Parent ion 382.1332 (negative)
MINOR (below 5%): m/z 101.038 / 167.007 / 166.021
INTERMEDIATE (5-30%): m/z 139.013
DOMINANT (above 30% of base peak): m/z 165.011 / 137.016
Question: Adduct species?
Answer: [M-H]-
Question: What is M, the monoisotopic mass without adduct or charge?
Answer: 383.1401
Question: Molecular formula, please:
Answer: C21H22ClN3O2
Question: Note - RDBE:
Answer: 12
Question: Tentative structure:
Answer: Cc1c(C(=O)NCC2CCN(c3ccncc3)CC2)oc2ccc(Cl)cc12
Question: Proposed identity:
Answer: 5-chloro-3-methyl-N-{[1-(pyridin-4-yl)piperidin-4-yl]methyl}-1-benzofuran-2-carboxamide
Question: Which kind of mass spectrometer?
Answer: Bruker timsTOF Pro 2
Question: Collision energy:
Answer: 40 eV
Question: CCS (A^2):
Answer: 203.3
